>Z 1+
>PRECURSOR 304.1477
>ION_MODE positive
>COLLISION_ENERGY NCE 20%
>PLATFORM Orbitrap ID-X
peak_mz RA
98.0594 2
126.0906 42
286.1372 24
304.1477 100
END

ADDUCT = [M+H]+
FORMULA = C16H21N3OS
FRAGMENTS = 286.1372 C16H20N3S+
SMILES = CCc1cccc2sc(NCCCN3CCCC3=O)nc12
